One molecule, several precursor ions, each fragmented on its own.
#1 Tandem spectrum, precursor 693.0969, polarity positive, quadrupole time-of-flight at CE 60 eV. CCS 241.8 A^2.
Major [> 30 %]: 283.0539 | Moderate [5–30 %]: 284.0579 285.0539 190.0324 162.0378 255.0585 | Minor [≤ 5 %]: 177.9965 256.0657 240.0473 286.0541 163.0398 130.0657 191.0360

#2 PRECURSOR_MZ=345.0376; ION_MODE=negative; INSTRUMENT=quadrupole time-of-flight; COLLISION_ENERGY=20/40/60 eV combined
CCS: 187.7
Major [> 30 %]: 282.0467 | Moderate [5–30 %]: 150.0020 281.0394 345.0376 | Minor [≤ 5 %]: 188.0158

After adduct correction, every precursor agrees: 346.0448 from 693.0969 as [2M+H]+, 346.0449 from 345.0376 as [M-H]-.
Q: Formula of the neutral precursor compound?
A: C16H14N2O3S2
Q: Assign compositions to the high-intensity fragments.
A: from the [M-H]- precursor, 282.0467 C15H10N2O2S-, 281.0394 C15H9N2O2S-, 150.0020 C7H4NOS-
Q: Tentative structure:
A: CS(=O)Cc1cccc(NC(=O)c2csc(-c3ccoc3)n2)c1
